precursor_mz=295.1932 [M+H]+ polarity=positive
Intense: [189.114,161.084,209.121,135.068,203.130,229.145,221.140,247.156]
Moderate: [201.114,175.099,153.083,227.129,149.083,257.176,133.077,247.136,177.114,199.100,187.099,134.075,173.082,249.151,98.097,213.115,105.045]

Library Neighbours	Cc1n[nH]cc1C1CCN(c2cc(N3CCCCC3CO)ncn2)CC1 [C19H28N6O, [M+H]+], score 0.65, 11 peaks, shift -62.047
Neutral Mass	294.1856
Formula	C15H23FN4O
Smiles	CC(O)C1CCN(c2cc(N3CCCC(F)C3)ncn2)C1
Instrument	Bruker timsTOF Pro 2
Collision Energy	60 eV
Ccs	172.4
